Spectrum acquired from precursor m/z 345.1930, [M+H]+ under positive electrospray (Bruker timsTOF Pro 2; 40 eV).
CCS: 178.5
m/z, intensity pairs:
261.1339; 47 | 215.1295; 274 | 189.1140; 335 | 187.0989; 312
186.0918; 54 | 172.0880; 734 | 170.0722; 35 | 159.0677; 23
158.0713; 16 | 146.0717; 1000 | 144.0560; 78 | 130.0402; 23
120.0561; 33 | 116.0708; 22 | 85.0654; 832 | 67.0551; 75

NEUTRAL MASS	344.1848
PRECURSOR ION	C18H25N4O3+
FRAGMENTS	215.1295 C12H15N4+; 189.1140 C10H13N4+; 187.0989 C10H11N4+; 172.0880 C10H10N3+; 146.0717 C8H8N3+; 144.0560 C8H6N3+; 85.0654 C5H9O+; 67.0551 C5H7+
FORMULA	C18H24N4O3
RDBE	9
GROUPS	amide, nitrile, pyridine, piperazine
SMILES	CC(OCC1CCCO1)C(=O)N1CCN(c2cc(C#N)ccn2)CC1
